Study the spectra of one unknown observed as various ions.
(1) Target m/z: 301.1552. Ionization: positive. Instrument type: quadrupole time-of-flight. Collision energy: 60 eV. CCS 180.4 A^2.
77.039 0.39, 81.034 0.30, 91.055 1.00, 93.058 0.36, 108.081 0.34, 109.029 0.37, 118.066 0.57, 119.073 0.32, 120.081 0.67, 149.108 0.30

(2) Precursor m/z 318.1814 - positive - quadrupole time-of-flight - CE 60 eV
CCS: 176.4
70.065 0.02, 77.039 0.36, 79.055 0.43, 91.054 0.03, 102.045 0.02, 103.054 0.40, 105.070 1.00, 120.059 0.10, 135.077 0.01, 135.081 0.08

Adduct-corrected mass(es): 300.1479 from 301.1552 as [M+H]+; 300.1476 from 318.1814 as [M+NH4]+.
{"formula": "C17H20N2O3", "fragments": "from the [M+H]+ precursor, 120.081 C8H10N+; 118.066 C8H8N+; 109.029 C6H5O2+; 91.055 C7H7+; 77.039 C6H5+", "smiles": "CN(Cc1cccc(N(C)C)c1)C(=O)c1cc(O)cc(O)c1"}
